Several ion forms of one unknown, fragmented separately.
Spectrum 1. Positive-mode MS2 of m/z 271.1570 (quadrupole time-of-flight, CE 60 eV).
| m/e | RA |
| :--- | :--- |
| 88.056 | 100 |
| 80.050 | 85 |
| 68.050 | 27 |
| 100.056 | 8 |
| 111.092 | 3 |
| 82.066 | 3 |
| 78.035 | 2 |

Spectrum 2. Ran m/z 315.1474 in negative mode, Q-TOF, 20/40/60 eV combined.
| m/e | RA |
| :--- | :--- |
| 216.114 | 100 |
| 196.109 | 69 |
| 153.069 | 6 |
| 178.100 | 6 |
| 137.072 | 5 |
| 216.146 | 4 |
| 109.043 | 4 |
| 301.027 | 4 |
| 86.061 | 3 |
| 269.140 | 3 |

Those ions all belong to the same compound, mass 270.1497 from 271.1570 as [M+H]+; 270.1492 from 315.1474 as [M+HCOO]-.
1. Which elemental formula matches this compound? C12H19FN4O2
2. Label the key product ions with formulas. from the [M+HCOO]- precursor, 216.114 C12H14N3O-; 196.109 C9H14N3O2-; 137.072 C7H9N2O-; 86.061 C4H8NO-
3. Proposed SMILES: FC1CC(C(N)=O)N(CC(=O)N(CC)CCC#N)C1
